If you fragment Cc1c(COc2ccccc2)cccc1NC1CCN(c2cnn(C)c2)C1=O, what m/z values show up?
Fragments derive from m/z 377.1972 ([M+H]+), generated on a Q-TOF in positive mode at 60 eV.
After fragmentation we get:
# big peaks [>30%]
110.0727 [C5H8N3+],119.0732 [C8H9N+],130.0658 [C9H8N+],131.0742 [C9H9N+],158.0965 [C11H12N+],164.0822 [C8H10N3O+]
# mid-size peaks [5-30%]
91.0553 [C7H7+],93.0463 [C5H5N2+],93.0524,105.0457 [C6H5N2+],105.0681,106.0677 [C7H8N+],108.0568 [C5H6N3+],124.0530 [C5H6N3O+],124.0876 [C6H10N3+],132.0835 [C9H10N+],136.0520 [C6H6N3O+],143.0754 [C10H9N+],146.0953 [C10H12N+],238.1454
CCS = 219.7
